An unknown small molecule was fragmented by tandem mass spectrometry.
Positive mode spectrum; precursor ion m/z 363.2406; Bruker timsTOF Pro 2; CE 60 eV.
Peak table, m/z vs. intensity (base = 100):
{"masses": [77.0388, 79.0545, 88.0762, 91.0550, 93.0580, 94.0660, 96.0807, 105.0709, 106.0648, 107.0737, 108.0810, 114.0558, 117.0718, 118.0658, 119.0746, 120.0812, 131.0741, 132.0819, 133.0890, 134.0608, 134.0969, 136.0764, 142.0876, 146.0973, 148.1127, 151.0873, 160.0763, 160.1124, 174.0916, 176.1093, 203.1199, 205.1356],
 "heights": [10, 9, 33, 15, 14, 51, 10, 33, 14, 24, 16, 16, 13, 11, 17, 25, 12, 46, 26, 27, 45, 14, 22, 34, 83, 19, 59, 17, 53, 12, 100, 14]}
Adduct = [M+H]+
Formula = C19H30N4O3
Smiles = CNC(=O)c1ccc(C2CCCCN2CCC(=O)N2CCOCC2)n1C
